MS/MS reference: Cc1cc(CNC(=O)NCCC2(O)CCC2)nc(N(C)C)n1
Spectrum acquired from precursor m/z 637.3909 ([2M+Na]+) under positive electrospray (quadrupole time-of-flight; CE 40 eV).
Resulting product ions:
mass=138.089;height=68 = C6H13NNaO+, mass=215.092;height=57 = C11H11N4O+, mass=330.191;height=999 = C15H25N5NaO2+
Ion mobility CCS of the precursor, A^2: 250.2
